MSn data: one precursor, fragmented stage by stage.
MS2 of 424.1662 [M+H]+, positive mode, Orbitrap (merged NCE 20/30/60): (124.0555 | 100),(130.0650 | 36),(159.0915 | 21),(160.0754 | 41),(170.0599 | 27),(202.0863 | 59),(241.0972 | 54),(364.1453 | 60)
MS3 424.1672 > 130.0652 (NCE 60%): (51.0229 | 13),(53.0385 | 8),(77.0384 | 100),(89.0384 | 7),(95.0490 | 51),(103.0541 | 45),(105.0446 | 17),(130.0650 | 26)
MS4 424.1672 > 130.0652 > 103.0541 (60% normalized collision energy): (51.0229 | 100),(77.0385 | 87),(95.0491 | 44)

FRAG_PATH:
C23H23FN3O4+ -(C14H15FN2O4)-> C9H8N+ -(CHN)-> C8H7+
Formula: C23H22FN3O4
Smiles: C1C(C(=O)NC(Cc2c[nH]c3ccccc23)C(=O)OC)CC(=O)N1c1ccccc1F
Name: EiM08-09419
